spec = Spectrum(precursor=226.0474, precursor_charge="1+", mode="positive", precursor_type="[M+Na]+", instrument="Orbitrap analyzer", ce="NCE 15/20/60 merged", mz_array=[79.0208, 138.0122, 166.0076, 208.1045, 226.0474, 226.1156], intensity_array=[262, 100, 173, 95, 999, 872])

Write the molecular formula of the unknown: C11H9NO3.
